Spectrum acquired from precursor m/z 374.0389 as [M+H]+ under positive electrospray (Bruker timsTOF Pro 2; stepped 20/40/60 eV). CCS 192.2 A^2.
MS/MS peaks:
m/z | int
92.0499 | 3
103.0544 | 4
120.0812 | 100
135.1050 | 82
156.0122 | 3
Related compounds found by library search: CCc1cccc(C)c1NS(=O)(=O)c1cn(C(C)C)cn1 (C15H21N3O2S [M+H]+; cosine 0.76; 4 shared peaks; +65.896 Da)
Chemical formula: C16H17Cl2NO3S
Write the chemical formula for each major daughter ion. 156.0122 C6H6NO2S+, 135.1050 C9H13N+, 120.0812 C8H10N+, 103.0544 C8H7+
Which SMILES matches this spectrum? COc1c(S(=O)(=O)Nc2ccccc2C(C)C)ccc(Cl)c1Cl
